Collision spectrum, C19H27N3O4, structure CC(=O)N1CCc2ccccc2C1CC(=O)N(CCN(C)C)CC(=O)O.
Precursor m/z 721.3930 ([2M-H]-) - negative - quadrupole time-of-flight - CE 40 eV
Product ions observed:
143.119 | 3 "C7H15N2O-"; 145.098 | 21 "C6H13N2O2-"; 245.166 | 4 "C15H21N2O-"; 316.202 | 7 "C18H26N3O2-"; 360.192 | 100 "C19H26N3O4-"
CCS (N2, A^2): 266.2
